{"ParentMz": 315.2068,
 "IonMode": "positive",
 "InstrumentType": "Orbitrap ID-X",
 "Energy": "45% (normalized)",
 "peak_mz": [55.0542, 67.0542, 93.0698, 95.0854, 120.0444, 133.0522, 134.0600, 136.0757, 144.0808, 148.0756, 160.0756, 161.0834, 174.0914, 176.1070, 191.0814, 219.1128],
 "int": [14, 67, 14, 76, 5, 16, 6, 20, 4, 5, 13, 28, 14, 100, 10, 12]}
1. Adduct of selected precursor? [M+H]+
2. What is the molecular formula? C19H26N2O2
3. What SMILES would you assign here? c1(N2CCC(NC(=O)C(C3CC3)C3CC3)C2)ccccc1OC
